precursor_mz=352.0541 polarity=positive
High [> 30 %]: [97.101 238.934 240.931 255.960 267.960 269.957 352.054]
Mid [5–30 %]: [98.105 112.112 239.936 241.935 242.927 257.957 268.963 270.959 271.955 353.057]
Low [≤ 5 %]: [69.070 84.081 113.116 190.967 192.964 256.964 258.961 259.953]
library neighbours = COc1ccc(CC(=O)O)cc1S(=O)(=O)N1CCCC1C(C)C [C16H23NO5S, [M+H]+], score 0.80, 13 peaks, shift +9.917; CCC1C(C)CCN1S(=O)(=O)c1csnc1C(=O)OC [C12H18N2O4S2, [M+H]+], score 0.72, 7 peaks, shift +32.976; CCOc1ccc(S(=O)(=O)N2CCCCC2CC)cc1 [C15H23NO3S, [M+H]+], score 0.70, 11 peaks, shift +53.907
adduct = [M+H]+
candidate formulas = C14H19Cl2NO3S (+1.6 ppm), C11H18N3O4PS2 (-2.3 ppm), C12H9F4N3O5 (-2.9 ppm), C19H14NO2PS (-4.2 ppm), C12H12ClF2N3O5 (+9.9 ppm); 127 CHNOPSFCl formulas within 10 ppm
formula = C14H19Cl2NO3S
precursor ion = C14H20Cl2NO3S+
fragments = 267.960 C8H8Cl2NO3S+; 255.960 C7H8Cl2NO3S+; 238.934 C7H5Cl2O3S+; 112.112 C7H14N+; 97.101 C7H13+; 84.081 C5H10N+; 69.070 C5H9+
smiles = CCC1CCCCN1S(=O)(=O)c1ccc(Cl)c(Cl)c1OC
instrument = Bruker timsTOF Pro 2
collision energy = 20 eV
ccs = 168.3
